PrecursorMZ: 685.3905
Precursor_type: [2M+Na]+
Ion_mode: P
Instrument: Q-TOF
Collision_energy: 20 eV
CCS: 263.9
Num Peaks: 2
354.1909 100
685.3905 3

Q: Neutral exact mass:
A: 331.2008
Q: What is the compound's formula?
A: C17H25N5O2
